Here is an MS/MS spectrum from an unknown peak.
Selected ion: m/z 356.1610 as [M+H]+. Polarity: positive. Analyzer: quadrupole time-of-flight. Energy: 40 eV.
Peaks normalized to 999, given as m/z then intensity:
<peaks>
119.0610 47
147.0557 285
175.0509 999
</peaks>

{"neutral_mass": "355.1532", "precursor_ion": "C19H22N3O4+", "fragments": "175.0509 C9H7N2O2+, 147.0557 C8H7N2O+, 119.0610 C7H7N2+", "formula": "C19H21N3O4", "rdbe": "11", "groups": "amide; alcohol; benzene ring; imidazole", "smiles": "c12ccc(C(=O)NCC(O)COc3cccc(C)c3)cc1[nH]c(=O)n2C"}
